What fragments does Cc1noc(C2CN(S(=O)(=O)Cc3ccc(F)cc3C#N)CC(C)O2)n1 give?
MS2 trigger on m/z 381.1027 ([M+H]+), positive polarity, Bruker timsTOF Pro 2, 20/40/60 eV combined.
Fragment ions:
high | 134.0405 [C8H5FN+]
mid | 107.0297 [C7H4F+], 317.1416, 381.1036 [C16H18FN4O4S+]
low | 100.0762 [C5H10NO+], 108.0273, 212.0491 [C8H10N3O2S+], 230.0597, 233.1089
